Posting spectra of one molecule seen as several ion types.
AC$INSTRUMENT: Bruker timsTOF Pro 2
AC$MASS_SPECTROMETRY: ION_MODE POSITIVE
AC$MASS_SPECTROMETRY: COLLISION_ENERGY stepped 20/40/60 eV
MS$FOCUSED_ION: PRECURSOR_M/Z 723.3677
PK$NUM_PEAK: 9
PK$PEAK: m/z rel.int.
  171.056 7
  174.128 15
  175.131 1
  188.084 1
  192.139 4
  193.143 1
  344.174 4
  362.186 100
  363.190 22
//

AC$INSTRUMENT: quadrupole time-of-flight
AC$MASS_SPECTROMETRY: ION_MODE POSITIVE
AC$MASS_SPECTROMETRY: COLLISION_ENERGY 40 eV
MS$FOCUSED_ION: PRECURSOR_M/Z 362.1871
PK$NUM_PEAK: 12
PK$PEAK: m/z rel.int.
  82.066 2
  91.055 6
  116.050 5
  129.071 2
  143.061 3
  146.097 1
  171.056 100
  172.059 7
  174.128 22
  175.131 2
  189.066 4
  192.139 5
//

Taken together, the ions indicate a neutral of 361.1802 from 723.3677 as [2M+H]+; 361.1798 from 362.1871 as [M+H]+.
Elemental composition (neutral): C22H23N3O2
Determine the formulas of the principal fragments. from the [2M+H]+ precursor, 362.186 C22H24N3O2+, 344.174 C22H22N3O+, 192.139 C12H18NO+, 174.128 C12H16N+, 171.056 C10H7N2O+
Structure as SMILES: O=C(c1c[nH]c(-c2ccccc2)n1)N1CCCC(CO)(c2ccccc2)C1
